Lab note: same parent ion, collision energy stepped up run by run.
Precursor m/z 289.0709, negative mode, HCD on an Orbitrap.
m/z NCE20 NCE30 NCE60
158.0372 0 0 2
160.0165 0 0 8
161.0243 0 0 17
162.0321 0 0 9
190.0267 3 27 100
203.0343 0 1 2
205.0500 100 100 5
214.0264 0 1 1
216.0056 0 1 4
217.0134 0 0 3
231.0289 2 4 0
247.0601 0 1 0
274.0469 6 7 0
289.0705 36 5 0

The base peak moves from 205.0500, C11H9O4-, at the lowest energy to 190.0267, C10H6O4-, at the highest.
ADDUCT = [M-H]-
FRAGMENTS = 205.0500 C11H9O4-, 190.0267 C10H6O4-, 161.0243 C9H5O3-
FORMULA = C15H14O6
CLASS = Naphthopyranones
SMILES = COc1cc(O)cc2cc3c(c(O)c12)C(=O)CC(C)(O)O3
NAME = O8-Demethylfonsecin B
